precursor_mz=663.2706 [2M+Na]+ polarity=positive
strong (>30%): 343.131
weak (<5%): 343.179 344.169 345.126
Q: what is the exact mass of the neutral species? 320.1404
Candidate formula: C16H21ClN4O
Can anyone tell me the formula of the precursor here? C32H42Cl2N8NaO2+
Instrument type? Bruker timsTOF Pro 2
Energy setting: 20 eV
CCS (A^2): 252.0
